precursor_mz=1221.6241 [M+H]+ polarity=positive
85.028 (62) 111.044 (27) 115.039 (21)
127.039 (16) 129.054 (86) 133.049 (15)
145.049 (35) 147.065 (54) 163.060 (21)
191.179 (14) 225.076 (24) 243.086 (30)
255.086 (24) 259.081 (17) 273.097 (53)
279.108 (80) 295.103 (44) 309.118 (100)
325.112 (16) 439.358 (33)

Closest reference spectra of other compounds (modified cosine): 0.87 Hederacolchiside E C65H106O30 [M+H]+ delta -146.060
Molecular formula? C59H96O26
Give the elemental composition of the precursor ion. C59H97O26+
MS2 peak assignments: 309.118 C12H21O9+; 295.103 C11H19O9+; 279.108 C11H19O8+; 273.097 C12H17O7+; 147.065 C6H11O4+; 145.049 C6H9O4+; 129.054 C6H9O3+; 85.028 C4H5O2+
Predicted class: Lipids and lipid-like molecules > Prenol lipids
Anyone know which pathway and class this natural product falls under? Terpenoids / Triterpenoids
Proposed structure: CC1OC(OC2C(CO)OC(OCC3OC(OC(=O)C45CCC(C)(C)CC4C4=CCC6C7(C)CCC(OC8OCC(O)C(O)C8OC8OC(CO)C(O)C(O)C8O)C(C)(C)C7CCC6(C)C4(C)CC5)C(O)C(O)C3O)C(O)C2O)C(O)C(O)C1O
Name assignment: Ciwujianoside A1
Producer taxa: Eleutherococcus senticosus, Anemone flaccida, Caulophyllum thalictroides
Instrument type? Orbitrap ID-X
Energy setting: NCE 20%
